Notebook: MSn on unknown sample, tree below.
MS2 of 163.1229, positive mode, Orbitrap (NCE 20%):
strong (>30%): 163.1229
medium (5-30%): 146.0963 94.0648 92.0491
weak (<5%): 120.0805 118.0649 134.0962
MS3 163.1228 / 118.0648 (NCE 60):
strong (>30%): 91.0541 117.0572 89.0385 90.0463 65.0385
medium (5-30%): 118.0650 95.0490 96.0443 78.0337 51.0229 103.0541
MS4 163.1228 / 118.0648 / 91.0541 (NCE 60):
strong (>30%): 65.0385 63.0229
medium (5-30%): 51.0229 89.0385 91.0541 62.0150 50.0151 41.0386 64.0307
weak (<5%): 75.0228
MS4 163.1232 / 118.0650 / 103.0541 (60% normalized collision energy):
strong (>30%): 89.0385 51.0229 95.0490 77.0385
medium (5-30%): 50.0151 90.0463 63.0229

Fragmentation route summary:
C10H15N2+, minus C2H7N gives C8H8N+, minus CHN gives C7H7+
C10H15N2+, minus C2H7N gives C8H8N+, minus HN gives C8H7+
{"adduct": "[M+H]+", "formula": "C10H14N2", "class": "Alkaloids and derivatives", "smiles": "c1cncc(C2CCCCN2)c1"}
